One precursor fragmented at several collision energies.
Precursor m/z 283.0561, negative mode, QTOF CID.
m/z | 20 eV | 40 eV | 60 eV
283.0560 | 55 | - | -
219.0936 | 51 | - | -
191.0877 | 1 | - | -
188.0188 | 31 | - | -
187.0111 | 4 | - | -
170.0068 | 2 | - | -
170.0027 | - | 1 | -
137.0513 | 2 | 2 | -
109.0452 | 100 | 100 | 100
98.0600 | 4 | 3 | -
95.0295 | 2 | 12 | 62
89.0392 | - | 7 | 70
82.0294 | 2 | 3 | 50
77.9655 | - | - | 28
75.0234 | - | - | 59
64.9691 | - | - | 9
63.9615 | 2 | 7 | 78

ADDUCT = [M-H]-
FRAGMENTS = 188.0188 C7H7FNO2S-; 109.0452 C7H6F-; 95.0295 C6H4F-; 89.0392 C7H5-; 82.0294 C4H4NO-; 77.9655 NO2S-; 75.0234 C6H3-; 63.9615 O2S-
FORMULA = C12H13FN2O3S
SMILES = Cc1conc1CS(=O)(=O)NCc1cccc(F)c1
